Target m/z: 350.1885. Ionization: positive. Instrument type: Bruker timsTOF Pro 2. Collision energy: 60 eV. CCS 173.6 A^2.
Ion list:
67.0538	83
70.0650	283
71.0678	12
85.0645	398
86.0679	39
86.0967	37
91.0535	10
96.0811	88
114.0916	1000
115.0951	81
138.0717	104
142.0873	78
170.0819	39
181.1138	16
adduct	[M+H]+
formula	C18H24FN3O3
groups	amide; lactam; alcohol; aniline nitrogen; benzene ring; piperazine; aryl fluoride
smiles	O=C(CN1CCCCC(O)C1=O)N1CCN(c2ccccc2F)CC1
